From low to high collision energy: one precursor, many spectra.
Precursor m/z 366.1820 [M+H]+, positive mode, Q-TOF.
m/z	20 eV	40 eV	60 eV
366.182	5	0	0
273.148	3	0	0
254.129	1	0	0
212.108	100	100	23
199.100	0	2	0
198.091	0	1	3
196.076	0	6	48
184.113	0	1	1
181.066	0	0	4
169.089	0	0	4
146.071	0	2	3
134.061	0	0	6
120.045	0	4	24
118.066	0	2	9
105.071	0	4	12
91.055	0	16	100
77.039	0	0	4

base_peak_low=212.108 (C14H14NO+); base_peak_high=91.055 (C7H7+)
{"formula": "C21H23N3O3", "smiles": "CN(Cc1noc(C2CCOCC2)n1)c1ccccc1Oc1ccccc1"}
